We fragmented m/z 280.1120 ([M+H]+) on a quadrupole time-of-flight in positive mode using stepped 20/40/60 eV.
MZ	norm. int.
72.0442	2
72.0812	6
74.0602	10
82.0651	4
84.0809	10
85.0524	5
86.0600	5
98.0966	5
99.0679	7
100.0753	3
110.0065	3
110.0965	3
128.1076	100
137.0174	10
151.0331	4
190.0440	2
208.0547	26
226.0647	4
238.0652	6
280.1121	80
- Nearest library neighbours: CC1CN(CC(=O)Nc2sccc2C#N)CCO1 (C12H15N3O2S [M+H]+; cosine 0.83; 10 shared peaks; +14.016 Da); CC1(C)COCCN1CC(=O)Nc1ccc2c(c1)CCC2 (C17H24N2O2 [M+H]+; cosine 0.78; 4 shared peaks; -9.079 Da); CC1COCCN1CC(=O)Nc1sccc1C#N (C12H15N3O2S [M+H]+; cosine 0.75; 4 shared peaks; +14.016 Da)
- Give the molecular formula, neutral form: C13H17N3O2S
- Sum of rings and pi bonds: 7
- Structure, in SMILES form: CCC1CN(CC(=O)Nc2sccc2C#N)CCO1
